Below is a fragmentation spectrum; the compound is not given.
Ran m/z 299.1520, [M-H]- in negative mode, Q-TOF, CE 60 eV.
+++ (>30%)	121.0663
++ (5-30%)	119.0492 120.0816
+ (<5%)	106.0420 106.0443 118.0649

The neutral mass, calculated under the [M-H]- assumption, is 299.1520 + 1.0073 = 300.1593 Da.
Accurate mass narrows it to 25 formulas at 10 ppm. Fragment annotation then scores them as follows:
C9H20N10S -0.1 ppm, 100%
C13H21FN4O3 -1.6 ppm, 100%
C16H20N4O2 +2.2 ppm, 100%
C14H25N2O3P -3.3 ppm, 100%
C11H21ClN8 +5.0 ppm, 100%
Fragment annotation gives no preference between C16H20N4O2 and C9H20N10S; C16H20N4O2 is the formula (+2.2 ppm, RDBE 9).
Candidate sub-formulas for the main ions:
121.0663 C8H9O-, loss of C8H10N4O
120.0816 C8H10N-, loss of C8H9N3O2
119.0492 C8H7O-, loss of C8H12N4O
These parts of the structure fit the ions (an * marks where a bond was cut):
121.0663 *Oc1ccc(C)c(C)c1
119.0492 *Oc1ccc(C)c(C)c1
What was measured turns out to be Cc1ccc(OCC(=O)NC2CCc3ncnn3C2)cc1C, i.e. C16H20N4O2.
